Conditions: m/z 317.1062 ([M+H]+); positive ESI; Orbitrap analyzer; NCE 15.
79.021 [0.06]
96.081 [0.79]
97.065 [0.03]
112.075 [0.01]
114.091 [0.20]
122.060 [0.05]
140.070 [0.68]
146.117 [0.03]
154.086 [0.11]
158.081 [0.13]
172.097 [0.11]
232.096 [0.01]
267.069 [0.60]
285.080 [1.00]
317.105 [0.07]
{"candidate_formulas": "C14H18ClFN2O3 (-0.2 ppm), C13H18FN2O4P (+0.3 ppm), C11H21FO7S (-0.9 ppm); 26 CHNOPSFCl formulas within 5 ppm", "formula": "C14H18ClFN2O3", "fragments": "285.080 C13H15ClFN2O2+; 267.069 C13H13ClFN2O+; 172.097 C8H14NO3+; 158.081 C7H12NO3+; 154.086 C8H12NO2+; 140.070 C7H10NO2+; 114.091 C6H12NO+; 96.081 C6H10N+", "smiles": "COC1(CO)CCN(C(=O)Nc2cccc(F)c2Cl)CC1"}
